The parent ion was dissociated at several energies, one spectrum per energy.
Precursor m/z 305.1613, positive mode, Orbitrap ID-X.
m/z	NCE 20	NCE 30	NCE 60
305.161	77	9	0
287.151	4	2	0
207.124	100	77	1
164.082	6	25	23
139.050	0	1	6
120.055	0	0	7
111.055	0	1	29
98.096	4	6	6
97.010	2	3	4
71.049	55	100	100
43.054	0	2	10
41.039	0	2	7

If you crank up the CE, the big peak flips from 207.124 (C10H15N4O+) to 71.049 (C4H7O+).
PRECURSOR_TYPE:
[M+H]+
Note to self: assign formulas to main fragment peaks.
207.124 C10H15N4O+; 164.082 C8H10N3O+; 111.055 C5H7N2O+; 71.049 C4H7O+
Predicted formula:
C15H20N4O3
Identify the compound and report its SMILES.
Cc1cncc(C(=O)N2CCN(C(=O)C3CCCO3)CC2)n1
